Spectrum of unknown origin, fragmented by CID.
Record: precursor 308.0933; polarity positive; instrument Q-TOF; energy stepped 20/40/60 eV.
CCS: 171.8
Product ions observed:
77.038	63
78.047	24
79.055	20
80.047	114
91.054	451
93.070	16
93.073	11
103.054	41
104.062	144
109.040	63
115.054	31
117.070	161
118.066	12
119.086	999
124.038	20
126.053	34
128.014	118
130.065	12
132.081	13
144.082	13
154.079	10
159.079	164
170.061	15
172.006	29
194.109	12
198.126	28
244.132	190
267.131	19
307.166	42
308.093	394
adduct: [M+Na]+
neutral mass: 285.1035
precursor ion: C13H19NNaO4S+
fragments: 128.014 C3H7NNaOS+, 119.086 C9H11+, 117.070 C9H9+, 104.062 C8H8+, 103.054 C8H7+, 91.054 C7H7+, 80.047 C3H7NNa+, 77.038 C6H5+
diagnostic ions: 91.054 = benzyl/tropylium; 77.038 = phenyl
formula: C13H19NO4S
rdbe: 5
groups: carboxylic acid, sulfonamide, benzene ring
name: 2-[N-methyl(4-ethylphenyl)methanesulfonamido]propanoic acid
smiles: CCc1ccc(CS(=O)(=O)N(C)C(C)C(=O)O)cc1
